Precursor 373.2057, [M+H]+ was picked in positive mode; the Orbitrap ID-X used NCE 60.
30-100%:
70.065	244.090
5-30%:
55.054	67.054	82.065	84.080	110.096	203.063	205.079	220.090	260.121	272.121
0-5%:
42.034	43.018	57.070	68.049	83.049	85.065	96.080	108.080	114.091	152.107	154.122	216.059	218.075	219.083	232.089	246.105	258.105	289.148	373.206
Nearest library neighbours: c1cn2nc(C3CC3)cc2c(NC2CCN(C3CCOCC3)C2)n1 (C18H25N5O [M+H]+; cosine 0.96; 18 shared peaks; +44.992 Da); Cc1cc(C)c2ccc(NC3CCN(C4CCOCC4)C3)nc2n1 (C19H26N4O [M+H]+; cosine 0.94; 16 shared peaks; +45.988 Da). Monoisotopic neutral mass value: 372.1984. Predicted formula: C20H28N4OS. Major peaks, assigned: 272.121 C15H18N3S+; 260.121 C14H18N3S+; 244.090 C13H14N3S+; 220.090 C11H14N3S+; 110.096 C7H12N+; 82.065 C5H8N+; 70.065 C4H8N+; 55.054 C4H7+. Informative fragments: 70.065 = pyrrolinium (proline/pyrrolidine immonium). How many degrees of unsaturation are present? 9. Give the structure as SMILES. Cc1nc(NC2CCN(C3CCOCC3)C2)c2c3c(sc2n1)CCCC3.
